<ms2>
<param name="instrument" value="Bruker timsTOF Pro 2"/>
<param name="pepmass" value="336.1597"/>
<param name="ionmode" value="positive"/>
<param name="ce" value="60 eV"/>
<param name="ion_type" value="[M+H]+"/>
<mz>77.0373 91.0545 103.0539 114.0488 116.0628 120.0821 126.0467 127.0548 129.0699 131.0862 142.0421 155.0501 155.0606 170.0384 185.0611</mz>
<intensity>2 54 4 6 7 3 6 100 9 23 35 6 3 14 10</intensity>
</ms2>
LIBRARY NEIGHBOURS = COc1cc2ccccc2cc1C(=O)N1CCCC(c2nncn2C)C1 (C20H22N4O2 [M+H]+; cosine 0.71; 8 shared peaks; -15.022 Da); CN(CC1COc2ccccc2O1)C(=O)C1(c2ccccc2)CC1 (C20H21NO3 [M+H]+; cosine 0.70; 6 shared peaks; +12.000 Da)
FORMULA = C21H21NO3
FRAGMENTS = 142.0421 C10H6O+, 127.0548 C10H7+, 91.0545 C7H7+
DIAGNOSTIC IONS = 91.0545 = benzyl/tropylium
SMILES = O=C(c1cc2ccccc2cc1OC)N(CCO)Cc1ccccc1
